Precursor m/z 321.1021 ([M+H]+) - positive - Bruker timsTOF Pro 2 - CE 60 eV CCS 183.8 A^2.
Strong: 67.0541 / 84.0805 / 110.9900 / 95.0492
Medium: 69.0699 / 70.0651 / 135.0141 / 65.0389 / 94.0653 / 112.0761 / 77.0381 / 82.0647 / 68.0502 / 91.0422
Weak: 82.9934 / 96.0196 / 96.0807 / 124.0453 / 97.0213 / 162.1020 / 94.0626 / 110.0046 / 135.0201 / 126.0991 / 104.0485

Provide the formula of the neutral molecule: C14H16N4O3S. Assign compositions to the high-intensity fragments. 112.0761 C6H10NO+; 95.0492 C6H7O+; 94.0653 C6H8N+; 84.0805 C5H10N+; 70.0651 C4H8N+; 69.0699 C5H9+; 67.0541 C5H7+; 65.0389 C5H5+. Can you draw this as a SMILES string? O=C1CCCCC(C(=O)NCc2noc(-c3cccs3)n2)N1.
